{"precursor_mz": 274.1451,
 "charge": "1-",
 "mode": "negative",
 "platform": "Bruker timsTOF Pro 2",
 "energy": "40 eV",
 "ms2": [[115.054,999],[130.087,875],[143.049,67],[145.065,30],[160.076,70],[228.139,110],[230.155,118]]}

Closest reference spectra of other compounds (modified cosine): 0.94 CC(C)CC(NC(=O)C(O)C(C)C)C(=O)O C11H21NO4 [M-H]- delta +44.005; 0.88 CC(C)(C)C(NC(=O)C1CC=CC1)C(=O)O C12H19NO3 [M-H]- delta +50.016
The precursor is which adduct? [M-H]-
Which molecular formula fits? C16H21NO3
Index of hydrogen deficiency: 7
Structural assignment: CC(C)CC(NC(=O)C1Cc2ccccc2C1)C(=O)O
